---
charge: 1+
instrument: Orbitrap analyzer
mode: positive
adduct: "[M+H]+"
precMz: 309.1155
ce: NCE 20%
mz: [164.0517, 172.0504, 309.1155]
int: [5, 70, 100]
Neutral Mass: 308.1085
Formula: C14H14F2N4O2
Precursor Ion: C14H15F2N4O2+
Groups: amide, benzene ring, morpholine
Smiles: O=C(c1ccc(-c2ncn[nH]2)cc1)N1CCOC(C(F)F)C1
